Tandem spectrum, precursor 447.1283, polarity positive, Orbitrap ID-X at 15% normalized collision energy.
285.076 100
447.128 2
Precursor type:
[M+H]+
State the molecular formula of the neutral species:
C22H22O10
So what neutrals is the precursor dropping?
C6H10O5 (an anhydrohexose) to 285.076
Molecule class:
Phenylpropanoids and polyketides / Flavonoids
Inferred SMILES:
COc1c(OC2OC(CO)C(O)C(O)C2O)cc2oc(-c3ccccc3)cc(=O)c2c1O
State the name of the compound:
Oroxylin 7-O-glucoside
